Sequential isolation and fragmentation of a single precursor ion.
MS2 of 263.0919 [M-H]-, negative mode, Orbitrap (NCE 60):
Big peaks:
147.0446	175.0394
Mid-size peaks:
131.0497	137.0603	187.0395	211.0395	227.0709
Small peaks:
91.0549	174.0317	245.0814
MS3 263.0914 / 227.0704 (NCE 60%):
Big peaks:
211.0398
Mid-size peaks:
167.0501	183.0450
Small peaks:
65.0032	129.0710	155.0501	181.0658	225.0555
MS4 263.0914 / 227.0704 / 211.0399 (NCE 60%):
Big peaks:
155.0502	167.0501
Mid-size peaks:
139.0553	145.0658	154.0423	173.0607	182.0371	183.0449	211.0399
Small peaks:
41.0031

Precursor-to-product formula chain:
C14H15O5-, minus H4O2 gives C14H11O3-, minus CH4 gives C13H7O3-
FORMULA: C14H16O5
SMILES: CC(C)(O)C(O)Cc1cc2ccc(=O)oc2cc1O
NAME: (+)-Peusedanol
